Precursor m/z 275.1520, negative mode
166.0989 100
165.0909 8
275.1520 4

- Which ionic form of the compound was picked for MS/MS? [M-H]-
- Which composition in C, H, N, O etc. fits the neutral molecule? C14H20N4O2
- Can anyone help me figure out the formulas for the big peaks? 166.0989 C8H12N3O-
- Compute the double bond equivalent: 7
- Putative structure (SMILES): Cc1noc(C)c1CNc1nnc(CC2CCCC2)o1
- Instrument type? Bruker timsTOF Pro 2
- Energy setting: 20 eV
